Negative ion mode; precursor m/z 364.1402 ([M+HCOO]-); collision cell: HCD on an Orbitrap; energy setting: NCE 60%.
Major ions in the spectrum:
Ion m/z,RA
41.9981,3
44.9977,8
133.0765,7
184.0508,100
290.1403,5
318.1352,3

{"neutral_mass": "319.1433", "precursor_ion": "C19H18N5O3-", "fragments": "318.1352 C18H16N5O-, 290.1403 C17H16N5-, 184.0508 C10H6N3O-, 133.0765 C8H9N2-", "neutral_losses": "CH2O2 (formic acid from the adduct) to 318.1352", "diagnostic_ions": "41.9981 = cyanate", "formula": "C18H17N5O", "rdbe": "13", "groups": "amide, benzene ring, pyrazole, pyrimidine", "smiles": "O=C(Nc1cccc(-c2ccn[nH]2)c1)c1ncnc2c1CCCC2"}
